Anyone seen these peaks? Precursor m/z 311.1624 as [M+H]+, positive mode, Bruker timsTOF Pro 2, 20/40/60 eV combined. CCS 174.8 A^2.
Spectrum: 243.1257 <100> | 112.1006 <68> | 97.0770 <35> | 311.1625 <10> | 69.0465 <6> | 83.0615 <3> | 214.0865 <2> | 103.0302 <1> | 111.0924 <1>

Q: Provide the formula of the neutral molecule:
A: C16H18N6O
Q: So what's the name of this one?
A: 6-[4-ethyl-3-(1H-imidazol-2-yl)piperazine-1-carbonyl]pyridine-3-carbonitrile
Q: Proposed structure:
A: CCN1CCN(C(=O)c2ccc(C#N)cn2)CC1c1ncc[nH]1
